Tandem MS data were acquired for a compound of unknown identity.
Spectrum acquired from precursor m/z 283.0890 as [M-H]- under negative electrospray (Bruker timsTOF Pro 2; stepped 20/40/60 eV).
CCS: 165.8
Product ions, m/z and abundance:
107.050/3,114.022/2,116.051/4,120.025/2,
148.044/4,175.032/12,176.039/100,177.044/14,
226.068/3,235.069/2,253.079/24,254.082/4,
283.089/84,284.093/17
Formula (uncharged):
C16H13FN2O2
Deduced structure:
Cc1ccccc1OCc1nc2cc(F)ccc2c(=O)[nH]1
Compound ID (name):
7-fluoro-2-[(2-methylphenoxy)methyl]-3,4-dihydroquinazolin-4-one
